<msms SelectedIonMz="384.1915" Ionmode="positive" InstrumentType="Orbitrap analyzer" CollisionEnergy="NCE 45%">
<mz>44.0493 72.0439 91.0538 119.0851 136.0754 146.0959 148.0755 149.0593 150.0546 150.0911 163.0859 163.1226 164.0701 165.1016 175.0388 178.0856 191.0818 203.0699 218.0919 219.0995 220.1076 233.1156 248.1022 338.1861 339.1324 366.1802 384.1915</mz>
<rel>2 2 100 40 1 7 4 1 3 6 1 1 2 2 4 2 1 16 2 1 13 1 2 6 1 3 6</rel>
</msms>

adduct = [M+NH4]+
formula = C21H22N2O4
name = 5-ETHOXY-2-METHYL-N-[4-(N-METHYLACETAMIDO)PHENYL]-1-BENZOFURAN-3-CARBOXAMIDE
smiles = CCOc1ccc2oc(C)c(C(=O)Nc3ccc(N(C)C(C)=O)cc3)c2c1
